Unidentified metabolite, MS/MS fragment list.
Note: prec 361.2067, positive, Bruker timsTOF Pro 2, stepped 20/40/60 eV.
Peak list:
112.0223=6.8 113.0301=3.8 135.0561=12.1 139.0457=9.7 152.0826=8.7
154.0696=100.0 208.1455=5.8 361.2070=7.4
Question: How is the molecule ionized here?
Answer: [M+H]+
Question: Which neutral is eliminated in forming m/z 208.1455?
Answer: C8H11NS
Question: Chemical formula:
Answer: C19H28N4OS
Question: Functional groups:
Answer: amide; pyrazole; thiazole
Question: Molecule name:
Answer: 1-tert-butyl-5-cyclopropyl-N-[2-(4-methyl-1,3-thiazol-2-yl)butan-2-yl]-1H-pyrazole-3-carboxamide
Question: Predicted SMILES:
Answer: C(C)C(C)(NC(=O)c1cc(C2CC2)n(C(C)(C)C)n1)c1nc(C)cs1
